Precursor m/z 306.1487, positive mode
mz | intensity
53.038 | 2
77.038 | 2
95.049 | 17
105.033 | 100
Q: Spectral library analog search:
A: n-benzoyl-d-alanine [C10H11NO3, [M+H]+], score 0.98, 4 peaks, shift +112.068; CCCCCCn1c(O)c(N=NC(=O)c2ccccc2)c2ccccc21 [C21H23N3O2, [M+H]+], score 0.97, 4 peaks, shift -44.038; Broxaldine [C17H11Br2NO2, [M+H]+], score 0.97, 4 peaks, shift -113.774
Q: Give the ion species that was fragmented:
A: [M+H-H2O]+
Q: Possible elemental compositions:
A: C20H21NO3 (-0.5 ppm), C15H24F3NOS (-3.3 ppm), C15H21F4NO2 (+3.5 ppm), C13H18FN7O2 (+4.3 ppm); 18 CHNOPSFCl formulas within 5 ppm
Q: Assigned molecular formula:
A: C20H21NO3
Q: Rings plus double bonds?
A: 11
Q: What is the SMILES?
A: O=C(OC1(C(=O)Nc2ccccc2)CCCCC1)c1ccccc1
Q: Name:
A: 1-(anilinocarbonyl)cyclohexyl benzoate
Q: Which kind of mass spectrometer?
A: Orbitrap ID-X
Q: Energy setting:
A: NCE 60%
